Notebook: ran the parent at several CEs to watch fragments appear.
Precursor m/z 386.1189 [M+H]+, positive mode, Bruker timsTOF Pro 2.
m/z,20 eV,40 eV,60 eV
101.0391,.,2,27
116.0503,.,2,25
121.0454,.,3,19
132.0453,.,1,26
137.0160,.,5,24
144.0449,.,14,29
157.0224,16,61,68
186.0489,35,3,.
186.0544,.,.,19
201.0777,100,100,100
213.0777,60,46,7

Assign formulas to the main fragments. 213.0777 C11H9N4O+, 201.0777 C10H9N4O+, 186.0489 C9H10ClFN+, 157.0224 C8H7ClF+, 121.0454 C8H6F+, 101.0391 C8H5+
Deduce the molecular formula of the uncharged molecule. C19H17ClFN5O
What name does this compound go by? 1-({[1-(2-chloro-6-fluorophenyl)ethyl]amino}methyl)-4-methyl-4H,5H-[1,2,4]triazolo[4,3-a]quinazolin-5-one
Canonical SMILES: CC(NCc1nnc2n(C)c(=O)c3ccccc3n12)c1c(F)cccc1Cl
